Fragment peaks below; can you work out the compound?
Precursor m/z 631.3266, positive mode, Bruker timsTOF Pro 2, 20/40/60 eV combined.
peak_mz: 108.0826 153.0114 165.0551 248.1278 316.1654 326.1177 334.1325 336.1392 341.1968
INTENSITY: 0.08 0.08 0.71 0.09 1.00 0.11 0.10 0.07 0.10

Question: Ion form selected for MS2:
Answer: [2M+H]+
Question: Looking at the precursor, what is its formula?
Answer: C34H43N6O6+
Question: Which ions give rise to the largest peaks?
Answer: 316.1654 C17H22N3O3+, 248.1278 C14H18NO3+, 165.0551 C9H9O3+, 108.0826 C7H10N+
Question: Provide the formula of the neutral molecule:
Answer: C17H21N3O3
Question: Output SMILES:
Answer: COc1cc(OC)cc(C(=O)N2CCCCC2c2cn[nH]c2)c1
